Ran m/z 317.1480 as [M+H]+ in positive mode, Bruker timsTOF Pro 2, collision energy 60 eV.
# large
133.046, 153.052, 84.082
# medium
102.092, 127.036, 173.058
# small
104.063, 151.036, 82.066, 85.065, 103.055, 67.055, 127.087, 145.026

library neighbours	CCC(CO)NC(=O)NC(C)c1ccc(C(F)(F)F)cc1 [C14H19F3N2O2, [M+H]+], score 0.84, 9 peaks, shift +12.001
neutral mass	316.1399
formula	C15H19F3N2O2
precursor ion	C15H20F3N2O2+
fragments	173.058 C9H8F3+, 151.036 C9H5F2+, 102.092 C5H12NO+, 84.082 C5H10N+
smiles	CC(NC(=O)N1CCCC1CO)c1ccc(C(F)(F)F)cc1
name	(2S)-2-(hydroxymethyl)-N-[(1R)-1-[4-(trifluoromethyl)phenyl]ethyl]pyrrolidine-1-carboxamide
